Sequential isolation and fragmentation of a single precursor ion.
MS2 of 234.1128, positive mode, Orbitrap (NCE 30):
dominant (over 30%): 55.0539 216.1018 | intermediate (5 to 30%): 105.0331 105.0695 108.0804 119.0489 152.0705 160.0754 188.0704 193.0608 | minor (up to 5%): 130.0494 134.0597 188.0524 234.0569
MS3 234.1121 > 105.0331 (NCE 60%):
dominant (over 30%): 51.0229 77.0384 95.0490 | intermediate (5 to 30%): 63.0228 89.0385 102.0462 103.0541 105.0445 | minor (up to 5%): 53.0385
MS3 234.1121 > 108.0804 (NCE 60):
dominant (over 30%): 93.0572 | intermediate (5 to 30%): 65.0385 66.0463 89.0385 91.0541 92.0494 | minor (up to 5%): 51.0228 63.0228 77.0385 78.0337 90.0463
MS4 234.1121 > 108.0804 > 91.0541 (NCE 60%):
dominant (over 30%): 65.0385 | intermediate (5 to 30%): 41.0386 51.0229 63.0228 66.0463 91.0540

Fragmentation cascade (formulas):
C13H16NO3+ -(C6H11NO2)-> C7H5O+
C13H16NO3+ -(C6H6O3)-> C7H10N+ -(H3N)-> C7H7+
{"adduct": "[M+H]+", "formula": "C13H15NO3", "smiles": "C1CC(C(=O)Nc2cc(C(=O)O)ccc2C)C1"}
